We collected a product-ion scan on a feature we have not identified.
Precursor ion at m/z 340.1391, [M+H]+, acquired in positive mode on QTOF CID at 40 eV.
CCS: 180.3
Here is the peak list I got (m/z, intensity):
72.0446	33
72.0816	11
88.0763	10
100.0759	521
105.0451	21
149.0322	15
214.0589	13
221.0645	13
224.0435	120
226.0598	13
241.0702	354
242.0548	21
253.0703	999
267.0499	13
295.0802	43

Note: [M+H]+ assumed; M = 340.1391 - 1.0073 = 339.1318 Da.
formula_candidates=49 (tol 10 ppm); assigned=C15H16F3N5O; error=+3.3 ppm; rdbe=9
Main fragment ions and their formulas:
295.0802 C13H10F3N4O+, loss of dimethylamine or ethylamine (C2H7N)
253.0703 C11H8F3N4+, loss of C4H9NO
241.0702 C10H8F3N4+, loss of C5H9NO
224.0435 C10H5F3N3+, loss of C5H12N2O
100.0759 C5H10NO+, loss of C10H7F3N4
Proposed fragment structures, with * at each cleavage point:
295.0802 *C(=O)CCNc1cc(C(F)(F)F)nc(-c2cccnc2)n1
253.0703 *CNc1cc(C(F)(F)F)nc(-c2cccnc2)n1
241.0702 *Nc1cc(C(F)(F)F)nc(-c2cccnc2)n1
224.0435 *c1cc(C(F)(F)F)nc(-c2cccnc2)n1
It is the C15H16F3N5O compound drawn as c1(-c2cccnc2)nc(NCCC(=O)N(C)C)cc(C(F)(F)F)n1.
